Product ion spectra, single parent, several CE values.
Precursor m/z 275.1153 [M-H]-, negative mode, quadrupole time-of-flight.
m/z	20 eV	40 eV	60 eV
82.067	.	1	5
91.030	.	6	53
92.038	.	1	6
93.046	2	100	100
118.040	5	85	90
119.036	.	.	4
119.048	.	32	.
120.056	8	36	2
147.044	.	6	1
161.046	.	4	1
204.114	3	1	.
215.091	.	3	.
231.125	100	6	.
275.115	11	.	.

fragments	231.125 C12H15N4O-, 120.056 C6H6N3-, 118.040 C6H4N3-
formula	C13H16N4O3
smiles	CC(C)CC(NC(=O)c1cnc2cccnn12)C(=O)O
